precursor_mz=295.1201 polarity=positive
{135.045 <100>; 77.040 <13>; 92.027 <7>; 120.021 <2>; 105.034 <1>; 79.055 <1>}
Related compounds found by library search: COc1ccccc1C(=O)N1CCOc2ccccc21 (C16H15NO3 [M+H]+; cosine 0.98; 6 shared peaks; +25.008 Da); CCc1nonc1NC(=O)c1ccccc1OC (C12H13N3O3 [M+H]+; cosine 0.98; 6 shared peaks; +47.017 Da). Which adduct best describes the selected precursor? [M+H]+. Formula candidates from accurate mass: C16H14N4O2 (+3.9 ppm), C11H15ClN8 (+6.8 ppm), C7H17F3N4O5 (-7.8 ppm), C11H14F4N4O (+8.3 ppm), C11H12F2N8 (-8.4 ppm); 34 CHNOPSFCl formulas within 10 ppm. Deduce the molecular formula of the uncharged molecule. C16H14N4O2. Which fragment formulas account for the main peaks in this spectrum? 135.045 C8H7O2+, 77.040 C6H5+. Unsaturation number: 12. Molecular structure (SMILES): c1ccc(-c2nnc[nH]2)c(NC(=O)c2ccccc2OC)c1. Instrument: Bruker timsTOF Pro 2. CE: stepped 20/40/60 eV.
